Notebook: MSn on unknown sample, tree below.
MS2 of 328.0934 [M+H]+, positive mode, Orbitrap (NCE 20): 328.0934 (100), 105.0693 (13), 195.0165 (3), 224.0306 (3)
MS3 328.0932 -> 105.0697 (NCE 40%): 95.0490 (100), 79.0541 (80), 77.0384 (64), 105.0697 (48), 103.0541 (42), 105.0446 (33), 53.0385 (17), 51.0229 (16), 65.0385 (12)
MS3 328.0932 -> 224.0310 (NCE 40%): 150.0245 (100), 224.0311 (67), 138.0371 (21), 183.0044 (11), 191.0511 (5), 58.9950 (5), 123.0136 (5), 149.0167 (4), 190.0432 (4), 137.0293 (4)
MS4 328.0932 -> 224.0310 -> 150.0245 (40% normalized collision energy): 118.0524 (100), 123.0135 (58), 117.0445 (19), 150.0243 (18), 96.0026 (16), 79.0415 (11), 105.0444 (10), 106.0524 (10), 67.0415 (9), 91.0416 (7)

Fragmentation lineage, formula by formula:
C17H18N3S2+ -(C9H9N3S2)-> C8H9+
C17H18N3S2+ -(C8H8)-> C9H10N3S2+
Top-ranked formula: C17H17N3S2. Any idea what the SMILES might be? Cc1nc(C)c(-c2ccc(SCc3ccccc3C)nn2)s1.
